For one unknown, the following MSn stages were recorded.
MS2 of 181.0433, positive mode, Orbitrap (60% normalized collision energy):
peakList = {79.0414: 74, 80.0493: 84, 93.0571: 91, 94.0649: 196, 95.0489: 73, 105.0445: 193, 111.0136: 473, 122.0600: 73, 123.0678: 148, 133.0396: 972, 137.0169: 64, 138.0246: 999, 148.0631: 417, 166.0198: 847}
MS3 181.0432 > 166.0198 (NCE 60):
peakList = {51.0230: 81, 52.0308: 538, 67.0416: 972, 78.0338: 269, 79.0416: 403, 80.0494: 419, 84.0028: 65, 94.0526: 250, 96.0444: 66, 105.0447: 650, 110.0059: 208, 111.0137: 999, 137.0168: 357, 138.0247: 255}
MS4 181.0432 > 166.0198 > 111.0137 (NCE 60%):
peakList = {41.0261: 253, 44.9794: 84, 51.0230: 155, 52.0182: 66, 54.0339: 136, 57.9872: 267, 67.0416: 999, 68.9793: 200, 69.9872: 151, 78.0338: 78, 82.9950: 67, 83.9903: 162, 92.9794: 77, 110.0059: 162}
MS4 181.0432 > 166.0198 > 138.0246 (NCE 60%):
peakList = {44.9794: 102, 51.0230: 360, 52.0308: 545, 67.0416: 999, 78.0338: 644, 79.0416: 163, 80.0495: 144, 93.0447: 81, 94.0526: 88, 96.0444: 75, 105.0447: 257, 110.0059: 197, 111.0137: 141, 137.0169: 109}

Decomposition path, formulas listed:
C8H9N2OS+ -(CH3)-> C7H6N2OS+ -(C2HNO)-> C5H5NS+
C8H9N2OS+ -(CH3)-> C7H6N2OS+ -(CO)-> C6H6N2S+
1. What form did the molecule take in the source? [M+H]+
2. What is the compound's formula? C8H8N2OS
3. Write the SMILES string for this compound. COc1ccc2[nH]c(=S)[nH]c2c1
